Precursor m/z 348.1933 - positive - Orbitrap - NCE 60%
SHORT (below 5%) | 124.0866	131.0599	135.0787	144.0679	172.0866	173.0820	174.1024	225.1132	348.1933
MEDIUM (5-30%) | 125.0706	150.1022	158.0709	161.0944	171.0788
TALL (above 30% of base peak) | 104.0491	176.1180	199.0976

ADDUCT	[M+H]+
CANDIDATE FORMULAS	C19H21N7 (+0.5 ppm), C11H25N9O2S (+2.4 ppm), C18H31ClFNS (+3.0 ppm); 18 CHNOPSFCl formulas within 5 ppm
FORMULA	C19H21N7
FRAGMENTS	199.0976 C11H11N4+; 176.1180 C10H14N3+; 161.0944 C9H11N3+; 158.0709 C9H8N3+; 150.1022 C8H12N3+
SMILES	CCc1cnc(N2CCN(c3ccc(-c4ccncc4)nn3)CC2)nc1
